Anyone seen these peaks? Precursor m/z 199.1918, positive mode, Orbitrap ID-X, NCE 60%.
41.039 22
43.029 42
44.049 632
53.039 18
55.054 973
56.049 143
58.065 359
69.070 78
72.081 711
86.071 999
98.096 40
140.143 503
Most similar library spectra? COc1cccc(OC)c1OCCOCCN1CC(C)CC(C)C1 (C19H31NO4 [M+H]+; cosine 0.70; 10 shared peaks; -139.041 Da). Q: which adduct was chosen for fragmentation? [M+H]+. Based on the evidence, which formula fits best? C10H22N4. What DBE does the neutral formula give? 2. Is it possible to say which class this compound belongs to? Organic nitrogen compounds > Organonitrogen compounds > Guanidines. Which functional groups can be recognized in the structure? tertiary amine; guanidine; long alkyl chain. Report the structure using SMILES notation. NC(N)=NCCN1CCCCCCC1. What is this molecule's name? guanethidine sulfate.
